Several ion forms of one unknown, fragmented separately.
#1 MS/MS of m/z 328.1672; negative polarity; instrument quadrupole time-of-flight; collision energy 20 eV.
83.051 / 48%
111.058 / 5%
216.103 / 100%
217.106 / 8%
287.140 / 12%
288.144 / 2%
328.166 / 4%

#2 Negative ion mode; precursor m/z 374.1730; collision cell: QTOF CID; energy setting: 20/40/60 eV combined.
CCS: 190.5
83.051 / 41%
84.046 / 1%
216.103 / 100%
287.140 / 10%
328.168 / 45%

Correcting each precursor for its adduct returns 329.1745 from 328.1672 as [M-H]-; 329.1748 from 374.1730 as [M+HCOO]-.
{"formula": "C18H23N3O3", "fragments": "from the [M-H]- precursor, 287.140 C16H19N2O3-; 216.103 C13H14NO2-; 111.058 C5H7N2O-; 83.051 C5H7O-", "smiles": "Cc1noc(C)c1NC(=O)NC(c1ccccc1)C1(CO)CCC1"}
